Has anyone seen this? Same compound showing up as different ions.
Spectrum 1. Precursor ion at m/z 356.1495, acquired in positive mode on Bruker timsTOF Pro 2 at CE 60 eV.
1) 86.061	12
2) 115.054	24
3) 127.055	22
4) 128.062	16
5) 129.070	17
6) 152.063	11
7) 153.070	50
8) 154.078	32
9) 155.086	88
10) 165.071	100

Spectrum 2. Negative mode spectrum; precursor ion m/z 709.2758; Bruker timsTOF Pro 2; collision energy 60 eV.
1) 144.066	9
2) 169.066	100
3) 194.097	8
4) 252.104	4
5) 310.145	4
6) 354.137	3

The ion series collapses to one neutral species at 355.1422 from 356.1495 as [M+H]+; 355.1415 from 709.2758 as [2M-H]-.
- Formula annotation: C20H21NO5
- MS2 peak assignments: from the [M+H]+ precursor, 165.071 C13H9+; 155.086 C12H11+; 154.078 C12H10+; 153.070 C12H9+; 86.061 C4H8NO+
- Identify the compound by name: 2-[4-(2-{[1,1'-biphenyl]-2-yloxy}acetyl)morpholin-3-yl]acetic acid
- Report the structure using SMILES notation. O=C(O)CC1COCCN1C(=O)COc1ccccc1-c1ccccc1
